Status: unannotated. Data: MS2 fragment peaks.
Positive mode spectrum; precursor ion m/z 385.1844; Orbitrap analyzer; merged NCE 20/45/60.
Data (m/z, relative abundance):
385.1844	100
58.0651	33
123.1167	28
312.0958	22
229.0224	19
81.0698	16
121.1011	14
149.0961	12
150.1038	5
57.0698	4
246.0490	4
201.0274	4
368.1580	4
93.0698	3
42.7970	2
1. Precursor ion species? [M+H]+
2. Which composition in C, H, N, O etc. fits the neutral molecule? C19H33BrN2O
3. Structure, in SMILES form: CC1(C)CC(NC(=O)C23CCC(C)(C2Br)C3(C)C)CC(C)(C)N1
